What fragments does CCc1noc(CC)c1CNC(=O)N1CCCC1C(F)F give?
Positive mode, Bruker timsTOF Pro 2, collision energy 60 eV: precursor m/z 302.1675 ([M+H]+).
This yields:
INTENSE (above 30% of base peak) at m/z 80.050, 82.066 [C5H8N+], 85.046 [C5H6F+], 148.058 [C6H8F2NO+], 94.066, 77.022 [C3H3F2+], 77.039, 95.074 [C6H9N+].
